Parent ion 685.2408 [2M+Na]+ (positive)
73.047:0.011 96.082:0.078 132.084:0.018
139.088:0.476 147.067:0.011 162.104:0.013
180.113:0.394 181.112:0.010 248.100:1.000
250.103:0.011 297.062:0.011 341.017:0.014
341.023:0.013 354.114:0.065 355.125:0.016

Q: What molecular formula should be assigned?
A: C13H16F3N5O2
Q: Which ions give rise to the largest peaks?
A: 180.113 C9H14N3O+, 96.082 C6H10N+
Q: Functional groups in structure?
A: tertiary amine, piperidine, trifluoromethyl
Q: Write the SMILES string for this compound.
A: Cc1nc(CN2CCCCC2c2nnc(CC(F)(F)F)o2)no1
Q: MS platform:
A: Bruker timsTOF Pro 2
Q: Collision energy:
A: 60 eV
Q: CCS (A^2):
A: 238.9
